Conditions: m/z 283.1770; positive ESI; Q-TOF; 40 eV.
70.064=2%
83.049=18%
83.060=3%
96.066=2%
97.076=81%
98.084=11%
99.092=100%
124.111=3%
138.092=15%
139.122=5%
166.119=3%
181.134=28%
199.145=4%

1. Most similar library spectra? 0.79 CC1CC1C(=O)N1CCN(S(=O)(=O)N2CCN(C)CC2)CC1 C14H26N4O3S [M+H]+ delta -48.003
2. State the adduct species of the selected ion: [M+H]+
3. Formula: C13H22N4O3
4. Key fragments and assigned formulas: 181.134 C10H17N2O+, 99.092 C5H11N2+, 97.076 C5H9N2+
5. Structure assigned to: 3-hydroxy-3-methyl-1-[4-methyl-3-(3-methyl-1,2,4-oxadiazol-5-yl)piperazin-1-yl]butan-1-one
6. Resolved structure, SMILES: Cc1noc(C2CN(C(=O)CC(C)(C)O)CCN2C)n1
